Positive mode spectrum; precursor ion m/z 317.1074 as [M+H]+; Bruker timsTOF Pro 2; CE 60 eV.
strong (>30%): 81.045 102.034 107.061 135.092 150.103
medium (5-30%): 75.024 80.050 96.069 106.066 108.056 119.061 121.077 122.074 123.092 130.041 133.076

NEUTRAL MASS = 316.0994
FORMULA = C15H16N4O2S
GROUPS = nitrile; sulfonamide; benzene ring; pyrazole
SMILES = N#Cc1cccc(S(=O)(=O)NCc2cnn3c2CCCC3)c1
